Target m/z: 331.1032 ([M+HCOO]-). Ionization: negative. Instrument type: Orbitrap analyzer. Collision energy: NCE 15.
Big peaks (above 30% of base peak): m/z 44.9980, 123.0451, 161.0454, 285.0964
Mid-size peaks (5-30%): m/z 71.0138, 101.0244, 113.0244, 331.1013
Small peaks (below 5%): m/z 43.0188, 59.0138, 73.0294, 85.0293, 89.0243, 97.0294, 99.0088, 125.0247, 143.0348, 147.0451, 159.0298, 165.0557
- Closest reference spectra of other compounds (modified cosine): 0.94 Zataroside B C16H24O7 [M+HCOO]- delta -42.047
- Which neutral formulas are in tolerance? C13H18O7 (-0.9 ppm), C8H15N8O2P (-2.0 ppm), C8H19ClN4O5 (+2.1 ppm), C14H22O2S2 (-3.9 ppm), C10H19FO8 (-4.9 ppm); 19 CHNOPSFCl formulas within 5 ppm
- What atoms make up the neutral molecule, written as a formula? C13H18O7
- Compound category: Carbohydrates and carbohydrate conjugates
- Which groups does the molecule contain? phenol; alcohol; glycoside; benzene ring
- Give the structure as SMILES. Cc1cc(O)cc(OC2OC(CO)C(O)C(O)C2O)c1
- Substance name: Orcinol glucoside
- Taxa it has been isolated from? Molineria capitulata, Helichrysum arenarium, Curculigo orchioides, Curculigo breviscapa
